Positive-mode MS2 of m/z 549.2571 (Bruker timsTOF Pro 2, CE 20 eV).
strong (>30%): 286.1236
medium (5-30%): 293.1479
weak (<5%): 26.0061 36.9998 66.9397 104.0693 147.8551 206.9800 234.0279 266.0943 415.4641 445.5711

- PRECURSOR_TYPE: [2M+Na]+
- Neutral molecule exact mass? 263.1333
- Suggest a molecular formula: C12H19F2NO3
- What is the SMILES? FC1(F)CC(CO)N(C(=O)CC2(OC)CCC2)C1
